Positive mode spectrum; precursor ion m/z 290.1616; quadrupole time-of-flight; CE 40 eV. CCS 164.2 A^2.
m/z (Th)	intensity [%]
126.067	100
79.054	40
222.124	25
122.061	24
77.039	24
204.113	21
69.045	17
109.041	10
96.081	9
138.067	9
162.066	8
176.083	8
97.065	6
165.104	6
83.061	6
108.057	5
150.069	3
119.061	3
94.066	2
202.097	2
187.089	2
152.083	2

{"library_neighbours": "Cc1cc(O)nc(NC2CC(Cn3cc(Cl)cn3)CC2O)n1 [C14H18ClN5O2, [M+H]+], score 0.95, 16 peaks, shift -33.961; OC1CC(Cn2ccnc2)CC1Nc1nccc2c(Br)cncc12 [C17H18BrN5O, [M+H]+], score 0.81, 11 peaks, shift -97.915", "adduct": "[M+H]+", "neutral_mass": "289.1539", "candidate_formulas": "C14H19N5O2 (+1.6 ppm), C11H23ClF3N3 (+3.7 ppm), C8H21F2N5O4 (-6.4 ppm); 11 CHNOPSFCl formulas within 10 ppm", "formula": "C14H19N5O2", "fragments": "222.124 C11H16N3O2+; 126.067 C5H8N3O+; 79.054 C6H7+", "smiles": "Cc1cc(=O)[nH]c(NC2CC(Cn3cccn3)CC2O)n1"}
